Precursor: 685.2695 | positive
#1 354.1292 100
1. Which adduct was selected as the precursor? [2M+Na]+
2. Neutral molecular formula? C16H20F3NO3
3. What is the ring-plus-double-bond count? 6
4. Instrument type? Bruker timsTOF Pro 2
5. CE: 40 eV
6. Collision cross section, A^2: 253.9
